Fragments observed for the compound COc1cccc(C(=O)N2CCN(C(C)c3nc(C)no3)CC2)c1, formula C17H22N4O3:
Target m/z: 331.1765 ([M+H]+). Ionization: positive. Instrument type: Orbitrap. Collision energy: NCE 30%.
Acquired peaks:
strong (>30%): 135.0437 [C8H7O2+] 247.1440 [C14H19N2O2+]
medium (5-30%): 124.1116 178.0861 [C10H12NO2+] 204.1016 [C12H14NO2+]
weak (<5%): 74.0594 158.1172 331.1744 [C17H23N4O3+]
